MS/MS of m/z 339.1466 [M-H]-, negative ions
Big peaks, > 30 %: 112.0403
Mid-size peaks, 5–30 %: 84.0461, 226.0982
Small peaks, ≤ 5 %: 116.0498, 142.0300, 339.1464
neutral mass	340.1535
candidate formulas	C18H20N4O3 (+1.0 ppm), C15H29FO3S2 (-1.0 ppm), C14H25FO8 (+1.6 ppm); 51 CHNOPSFCl formulas within 10 ppm
formula	C18H20N4O3
fragments	226.0982 C13H12N3O-, 112.0403 C5H6NO2-, 84.0461 C4H6NO-
smiles	CNC(=O)C1CC(=O)N(C2CN(C(=O)Cc3cccc(C#N)c3)C2)C1
instrument	Bruker timsTOF Pro 2
collision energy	stepped 20/40/60 eV
ccs	180.6
